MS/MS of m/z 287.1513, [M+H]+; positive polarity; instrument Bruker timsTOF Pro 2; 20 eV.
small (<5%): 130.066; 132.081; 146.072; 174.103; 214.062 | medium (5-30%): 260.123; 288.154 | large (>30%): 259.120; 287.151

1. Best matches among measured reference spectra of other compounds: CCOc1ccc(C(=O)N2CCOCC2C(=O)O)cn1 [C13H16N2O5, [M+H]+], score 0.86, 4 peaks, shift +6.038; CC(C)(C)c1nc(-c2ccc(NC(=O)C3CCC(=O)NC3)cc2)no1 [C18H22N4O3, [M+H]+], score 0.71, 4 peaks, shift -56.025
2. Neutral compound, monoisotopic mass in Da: 286.1430
3. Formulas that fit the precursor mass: C13H23N2O3P (-2.1 ppm), C14H23ClN2O2 (-2.7 ppm), C15H18N4O2 (+3.7 ppm), C7H23ClN8S (-5.1 ppm), C12H22ClF3N2 (+5.8 ppm); 23 CHNOPSFCl formulas within 10 ppm
4. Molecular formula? C15H18N4O2
5. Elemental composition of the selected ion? C15H19N4O2+
6. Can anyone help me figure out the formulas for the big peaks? 259.120 C13H15N4O2+; 146.072 C8H8N3+; 132.081 C9H10N+
7. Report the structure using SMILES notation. n1c(C2(c3ccncc3)CCC2)noc1CC(=O)NCC
